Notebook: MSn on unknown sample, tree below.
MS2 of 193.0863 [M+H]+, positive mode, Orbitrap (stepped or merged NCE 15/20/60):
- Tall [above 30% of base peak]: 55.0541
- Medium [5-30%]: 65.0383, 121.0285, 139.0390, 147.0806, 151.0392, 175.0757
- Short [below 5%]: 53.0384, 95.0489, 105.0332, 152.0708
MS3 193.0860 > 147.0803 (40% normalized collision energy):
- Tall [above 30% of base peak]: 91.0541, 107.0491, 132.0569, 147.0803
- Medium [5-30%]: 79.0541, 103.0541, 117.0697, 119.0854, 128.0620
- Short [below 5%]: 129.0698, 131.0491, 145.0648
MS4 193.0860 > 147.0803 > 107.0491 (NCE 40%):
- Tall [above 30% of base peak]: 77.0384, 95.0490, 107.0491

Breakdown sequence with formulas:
C11H13O3+ -(CH2O2)-> C10H11O+ -(C3H4)-> C7H7O+
{"formula": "C11H12O3", "smiles": "O=C(O)c1ccccc1OC1CCC1", "name": "2-cyclobutoxybenzoic acid"}
